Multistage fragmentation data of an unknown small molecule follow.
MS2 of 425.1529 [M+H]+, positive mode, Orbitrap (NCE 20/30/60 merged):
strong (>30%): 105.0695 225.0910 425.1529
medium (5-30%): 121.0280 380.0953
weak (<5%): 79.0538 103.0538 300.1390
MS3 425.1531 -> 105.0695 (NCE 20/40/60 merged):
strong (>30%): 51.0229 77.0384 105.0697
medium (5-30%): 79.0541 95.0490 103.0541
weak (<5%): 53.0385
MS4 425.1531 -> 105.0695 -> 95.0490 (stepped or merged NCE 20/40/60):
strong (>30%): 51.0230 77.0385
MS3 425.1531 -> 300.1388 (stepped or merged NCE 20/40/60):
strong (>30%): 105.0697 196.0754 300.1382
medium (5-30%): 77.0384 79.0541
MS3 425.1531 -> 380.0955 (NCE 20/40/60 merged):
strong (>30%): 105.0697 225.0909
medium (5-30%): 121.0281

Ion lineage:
C23H25N2O4S+ -(C15H16N2O4S)-> C8H9+
C23H25N2O4S+ -(C2H7NO3S)-> C21H18NO+
C23H25N2O4S+ -(C2H7N)-> C21H18NO4S+
Question: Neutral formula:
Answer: C23H24N2O4S
Question: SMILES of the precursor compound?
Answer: CN(C)S(=O)(=O)c1ccc(NC(=O)c2ccc(OCCc3ccccc3)cc2)cc1
Question: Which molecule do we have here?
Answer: N-{4-[(dimethylamino)sulfonyl]phenyl}-4-(2-phenylethoxy)benzamide
